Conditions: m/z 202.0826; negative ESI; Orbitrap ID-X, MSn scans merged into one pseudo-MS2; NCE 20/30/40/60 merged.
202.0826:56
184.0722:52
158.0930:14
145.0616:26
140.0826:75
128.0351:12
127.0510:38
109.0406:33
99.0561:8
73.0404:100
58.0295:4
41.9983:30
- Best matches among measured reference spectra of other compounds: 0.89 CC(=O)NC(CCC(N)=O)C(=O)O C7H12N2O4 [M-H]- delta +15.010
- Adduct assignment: [M-H]-
- Formulas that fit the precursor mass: C8H14FN3S (+3.1 ppm), C7H13N3O4 (-3.6 ppm)
- Formula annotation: C7H13N3O4
- Key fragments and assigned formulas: 184.0722 C7H10N3O3-, 140.0826 C6H10N3O-, 127.0510 C5H7N2O2-, 109.0406 C5H5N2O-, 73.0404 C2H5N2O-
- In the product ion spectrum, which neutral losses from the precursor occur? H2O (water) to 184.0722, C2H5NO2 (glycine) to 127.0510, C5H7NO3 (pyroglutamic acid) to 73.0404
- Telltale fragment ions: 41.9983 = cyanate
- Superclass/class: Amino acids, peptides, and analogues
- State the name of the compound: Glycyl-l-glutamine
- SMILES: NCC(=O)NC(CCC(N)=O)C(=O)O
